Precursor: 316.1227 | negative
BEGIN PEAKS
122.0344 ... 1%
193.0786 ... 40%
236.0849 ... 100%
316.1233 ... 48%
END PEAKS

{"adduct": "[M-H]-", "formula": "C17H20ClN3O", "precursor_ion": "C17H19ClN3O-", "smiles": "O=C(NCc1c[nH]cn1)C1(c2cccc(Cl)c2)CCCCC1", "name": "1-(3-chlorophenyl)-N-[(1H-imidazol-4-yl)methyl]cyclohexane-1-carboxamide", "instrument": "Bruker timsTOF Pro 2", "collision_energy": "20 eV", "ccs": "179.0"}
